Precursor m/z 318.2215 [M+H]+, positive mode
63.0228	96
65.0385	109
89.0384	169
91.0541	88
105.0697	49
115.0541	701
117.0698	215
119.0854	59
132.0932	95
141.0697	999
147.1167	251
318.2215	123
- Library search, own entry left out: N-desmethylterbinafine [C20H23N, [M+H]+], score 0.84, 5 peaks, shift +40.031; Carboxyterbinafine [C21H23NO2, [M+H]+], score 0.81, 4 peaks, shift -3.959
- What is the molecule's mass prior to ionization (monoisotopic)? 317.2143
- Formula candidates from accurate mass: C23H27N (-0.4 ppm), C13H25F2N7 (+0.9 ppm), C15H31N3O2S (+1.7 ppm), C20H28FNO (-4.0 ppm); 6 CHNOPSFCl formulas within 5 ppm
- Best-fit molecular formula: C23H27N
- Proposed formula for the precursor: C23H28N+
- Exercise: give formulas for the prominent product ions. 147.1167 C11H15+, 141.0697 C11H9+, 132.0932 C10H12+, 119.0854 C9H11+, 117.0698 C9H9+, 115.0541 C9H7+, 91.0541 C7H7+, 89.0384 C7H5+
- Which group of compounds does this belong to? Naphthalenes
- Which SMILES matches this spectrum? CN(Cc1ccc(C(C)(C)C)cc1)Cc1cccc2ccccc12
- What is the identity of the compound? butenafine
- MS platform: Orbitrap ID-X, MSn scans merged into one pseudo-MS2
- Which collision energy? NCE 20/30/40/60 merged
